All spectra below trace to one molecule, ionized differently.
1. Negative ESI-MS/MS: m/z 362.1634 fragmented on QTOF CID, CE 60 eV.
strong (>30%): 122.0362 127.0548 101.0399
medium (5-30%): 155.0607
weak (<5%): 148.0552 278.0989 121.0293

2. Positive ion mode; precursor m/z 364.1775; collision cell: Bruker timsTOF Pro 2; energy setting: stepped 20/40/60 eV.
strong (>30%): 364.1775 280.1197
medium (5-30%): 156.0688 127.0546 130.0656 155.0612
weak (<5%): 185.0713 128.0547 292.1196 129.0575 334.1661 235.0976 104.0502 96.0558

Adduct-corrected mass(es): 363.1707 from 362.1634 as [M-H]-; 363.1702 from 364.1775 as [M+H]+.
Neutral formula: C20H21N5O2. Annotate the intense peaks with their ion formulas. from the [M-H]- precursor, 155.0607 C10H7N2-; 122.0362 C5H4N3O-. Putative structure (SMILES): n1ncc(C(=O)Nc2cnn(C3CCOCC3)c2C)cc1-c1ccccc1.
